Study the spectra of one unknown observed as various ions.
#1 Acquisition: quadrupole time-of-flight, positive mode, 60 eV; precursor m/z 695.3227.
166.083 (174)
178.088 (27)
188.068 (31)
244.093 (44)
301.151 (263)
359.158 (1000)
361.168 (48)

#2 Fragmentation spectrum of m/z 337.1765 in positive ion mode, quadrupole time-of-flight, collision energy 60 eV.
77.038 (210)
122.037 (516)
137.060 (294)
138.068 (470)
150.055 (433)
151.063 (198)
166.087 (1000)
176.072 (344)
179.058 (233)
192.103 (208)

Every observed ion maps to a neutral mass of 336.1667 from 695.3227 as [2M+Na]+; 336.1692 from 337.1765 as [M+H]+.
1. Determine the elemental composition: C17H24N2O5
2. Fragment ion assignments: from the [M+H]+ precursor, 176.072 C10H10NO2+, 166.087 C9H12NO2+, 150.055 C8H8NO2+, 138.068 C8H10O2+, 122.037 C7H6O2+
3. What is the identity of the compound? 2-{[1-(3,5-dimethoxyphenyl)-2-oxopyrrolidin-3-yl](propyl)amino}acetic acid
4. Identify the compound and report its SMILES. CCCN(CC(=O)O)C1CCN(c2cc(OC)cc(OC)c2)C1=O
